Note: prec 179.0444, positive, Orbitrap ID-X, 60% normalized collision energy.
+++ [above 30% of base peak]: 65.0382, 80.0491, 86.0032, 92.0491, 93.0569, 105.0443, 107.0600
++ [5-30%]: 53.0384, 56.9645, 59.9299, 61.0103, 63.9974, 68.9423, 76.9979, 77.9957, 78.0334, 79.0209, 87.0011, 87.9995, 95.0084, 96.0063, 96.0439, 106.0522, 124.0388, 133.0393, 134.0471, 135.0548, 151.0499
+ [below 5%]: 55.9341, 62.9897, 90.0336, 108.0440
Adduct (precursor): [M+H]+. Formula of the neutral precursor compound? C8H6N2O3. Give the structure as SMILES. O=C(O)c1ccc2[nH]c(=O)[nH]c2c1.
